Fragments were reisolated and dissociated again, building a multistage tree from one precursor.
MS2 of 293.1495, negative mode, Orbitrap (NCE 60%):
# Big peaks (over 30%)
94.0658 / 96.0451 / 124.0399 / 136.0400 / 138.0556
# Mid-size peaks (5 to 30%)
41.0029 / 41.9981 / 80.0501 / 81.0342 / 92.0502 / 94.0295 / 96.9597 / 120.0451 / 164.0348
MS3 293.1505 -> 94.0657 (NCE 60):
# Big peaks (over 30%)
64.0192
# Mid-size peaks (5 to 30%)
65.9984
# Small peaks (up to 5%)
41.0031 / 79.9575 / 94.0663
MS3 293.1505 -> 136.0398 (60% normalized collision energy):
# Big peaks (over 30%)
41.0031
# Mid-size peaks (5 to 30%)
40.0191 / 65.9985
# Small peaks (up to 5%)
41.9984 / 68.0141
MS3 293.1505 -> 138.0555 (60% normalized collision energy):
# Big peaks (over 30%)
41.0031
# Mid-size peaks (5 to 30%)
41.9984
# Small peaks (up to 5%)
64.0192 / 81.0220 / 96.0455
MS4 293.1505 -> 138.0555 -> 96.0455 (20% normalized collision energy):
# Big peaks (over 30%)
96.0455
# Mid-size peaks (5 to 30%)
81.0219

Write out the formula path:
C15H21N2O4- -(C9H13NO4)-> C6H8N-
C15H21N2O4- -(C8H15NO2)-> C7H6NO2-
C15H21N2O4- -(C8H13NO2)-> C7H8NO2- -(C2H2O)-> C5H6NO-
ADDUCT	[M-H]-
FORMULA	C15H22N2O4
SMILES	CCC1(NC(=O)Cn2c(C)cc(O)cc2=O)CCOCC1
